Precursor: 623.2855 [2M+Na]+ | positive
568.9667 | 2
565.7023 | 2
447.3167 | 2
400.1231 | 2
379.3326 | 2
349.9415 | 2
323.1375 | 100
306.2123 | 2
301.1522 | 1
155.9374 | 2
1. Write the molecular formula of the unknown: C17H20N2O3
2. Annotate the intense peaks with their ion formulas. 323.1375 C17H20N2NaO3+
3. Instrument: Bruker timsTOF Pro 2
4. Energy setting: 20 eV
5. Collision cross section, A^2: 221.8
